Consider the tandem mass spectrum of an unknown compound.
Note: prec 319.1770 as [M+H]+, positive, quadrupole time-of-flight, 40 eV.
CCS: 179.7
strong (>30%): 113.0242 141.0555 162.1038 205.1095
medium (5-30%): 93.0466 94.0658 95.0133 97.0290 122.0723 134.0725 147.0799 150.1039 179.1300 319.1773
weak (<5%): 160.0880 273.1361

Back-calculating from [M+H]+, 319.1770 - 1.0073 yields a neutral mass of 318.1697 Da.
10 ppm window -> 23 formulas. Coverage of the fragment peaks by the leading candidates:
C16H22N4O3 +1.7 ppm, 100%
C14H27N2O4P -3.5 ppm, 99%
C10H23N8O2P +4.9 ppm, 99%
C9H19FN10O2 +6.5 ppm, 99%
Top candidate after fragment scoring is C16H22N4O3 at +1.7 ppm with RDBE 8.
Main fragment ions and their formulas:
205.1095 C10H13N4O+, loss of C6H10O2
162.1038 C9H12N3+, loss of C7H11NO3
141.0555 C7H9O3+, loss of C9H14N4
113.0242 C5H5O3+, loss of C11H18N4
95.0133 C5H3O2+, loss of C11H20N4O
Fragmentation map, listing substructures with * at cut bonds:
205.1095 *C(=O)NCc1nnc(C2CC2)n1C1CC1
162.1038 *Cc1nnc(C2CC2)n1C1CC1
141.0555 *C(=O)C1(C(=O)OCC)CC1
113.0242 *OC(=O)C1(C(*)=O)CC1
Match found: C16H22N4O3 / CCOC(=O)C1(C(=O)NCc2nnc(C3CC3)n2C2CC2)CC1
